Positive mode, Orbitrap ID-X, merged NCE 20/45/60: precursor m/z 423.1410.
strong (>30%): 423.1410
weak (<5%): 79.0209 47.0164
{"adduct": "[M+Na]+", "formula": "C22H24O7", "precursor_ion": "C22H24NaO7+"}
